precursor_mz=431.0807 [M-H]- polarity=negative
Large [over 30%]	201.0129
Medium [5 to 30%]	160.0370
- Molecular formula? C17H16F4N4O3S
- Annotated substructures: aniline nitrogen; sulfonamide; urea; benzene ring; trifluoromethyl; aryl fluoride
- Structure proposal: CN1c2ccc(F)cc2N(CCNC(=O)Nc2ccccc2C(F)(F)F)S1(=O)=O
- Instrument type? Orbitrap ID-X
- Energy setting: NCE 15
